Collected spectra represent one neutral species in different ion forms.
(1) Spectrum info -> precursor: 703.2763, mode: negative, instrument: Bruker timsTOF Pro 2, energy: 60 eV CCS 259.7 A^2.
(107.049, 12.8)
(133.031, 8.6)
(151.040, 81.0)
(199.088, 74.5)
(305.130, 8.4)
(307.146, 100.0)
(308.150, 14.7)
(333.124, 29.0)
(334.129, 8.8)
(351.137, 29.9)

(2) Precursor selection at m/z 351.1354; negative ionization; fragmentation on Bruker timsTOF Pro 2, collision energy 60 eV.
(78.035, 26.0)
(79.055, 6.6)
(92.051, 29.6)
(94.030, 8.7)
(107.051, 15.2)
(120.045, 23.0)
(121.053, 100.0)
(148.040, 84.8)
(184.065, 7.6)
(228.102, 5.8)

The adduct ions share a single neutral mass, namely 352.1418 from 703.2763 as [2M-H]-, 352.1427 from 351.1354 as [M-H]-.
Formula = C20H20N2O4
Fragments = from the [M-H]- precursor, 148.040 C8H6NO2-; 121.053 C7H7NO-; 120.045 C7H6NO-; 92.051 C6H6N-; 78.035 C5H4N-
Smiles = Cc1cc(NC(=O)C2CC=CCC2C(=O)O)ccc1Oc1cccnc1
